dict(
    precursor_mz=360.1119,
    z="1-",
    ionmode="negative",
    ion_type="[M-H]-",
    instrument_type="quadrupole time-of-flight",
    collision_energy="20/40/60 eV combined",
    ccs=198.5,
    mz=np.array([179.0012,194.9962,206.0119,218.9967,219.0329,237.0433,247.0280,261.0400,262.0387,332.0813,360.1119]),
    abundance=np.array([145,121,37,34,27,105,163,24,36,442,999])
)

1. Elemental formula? C18H20ClN3O3
2. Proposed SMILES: CC(C)NC(=O)c1ccc(Cl)cc1NC(=O)c1coc(C2CCC2)n1
